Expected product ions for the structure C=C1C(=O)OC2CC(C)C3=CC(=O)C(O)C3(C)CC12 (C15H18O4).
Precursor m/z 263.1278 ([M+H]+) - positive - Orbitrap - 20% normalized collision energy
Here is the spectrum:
> 30 %: [206.094 [C12H14O3+] 221.118 [C13H17O3+] 263.128 [C15H19O4+]]
5–30 %: [43.018 [C2H3O+] 189.091 [C12H13O2+] 245.117 [C15H17O3+]]
≤ 5 %: [231.138 [C15H19O2+]]
